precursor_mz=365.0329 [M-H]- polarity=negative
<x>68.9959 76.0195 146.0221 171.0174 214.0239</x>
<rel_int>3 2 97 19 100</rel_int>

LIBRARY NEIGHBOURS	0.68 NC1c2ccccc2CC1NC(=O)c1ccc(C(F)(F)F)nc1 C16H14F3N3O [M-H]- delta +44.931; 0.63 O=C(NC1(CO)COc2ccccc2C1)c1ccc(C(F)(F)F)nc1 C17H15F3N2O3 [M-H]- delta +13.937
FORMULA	C15H9F3N4O2S
GROUPS	amide, pyridine, furan, trifluoromethyl
SMILES	FC(F)(F)c1ccc(C(=O)Nc2nnc(C=Cc3ccco3)s2)cn1
INSTRUMENT	Bruker timsTOF Pro 2
COLLISION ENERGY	60 eV
CCS	182.2
